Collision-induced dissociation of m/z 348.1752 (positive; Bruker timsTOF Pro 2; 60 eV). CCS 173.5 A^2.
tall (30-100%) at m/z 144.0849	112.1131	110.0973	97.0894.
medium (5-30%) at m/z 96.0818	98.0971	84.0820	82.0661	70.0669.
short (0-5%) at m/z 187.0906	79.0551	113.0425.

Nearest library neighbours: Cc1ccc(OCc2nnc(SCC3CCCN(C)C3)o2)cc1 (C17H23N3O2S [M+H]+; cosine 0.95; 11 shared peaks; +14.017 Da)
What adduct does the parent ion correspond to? [M+H]+
What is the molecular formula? C18H25N3O2S
Structure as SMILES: Cc1ccc(C)c(OCc2nnc(SCC3CCCN(C)C3)o2)c1
Compound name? 3-[({5-[(2,5-dimethylphenoxy)methyl]-1,3,4-oxadiazol-2-yl}sulfanyl)methyl]-1-methylpiperidine
